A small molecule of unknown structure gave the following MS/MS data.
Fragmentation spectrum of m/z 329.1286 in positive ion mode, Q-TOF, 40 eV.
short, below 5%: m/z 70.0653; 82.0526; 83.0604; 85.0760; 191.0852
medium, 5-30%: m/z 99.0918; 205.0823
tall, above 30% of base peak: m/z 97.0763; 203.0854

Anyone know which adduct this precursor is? [M+H]+. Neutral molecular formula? C13H20N4O4S. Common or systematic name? 2-[4-(cyclopropanesulfonyl)piperazin-1-yl]-N-(5-methyl-1,2-oxazol-3-yl)acetamide. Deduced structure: O=S(=O)(C1CC1)N1CCN(CC(=O)Nc2cc(C)on2)CC1.
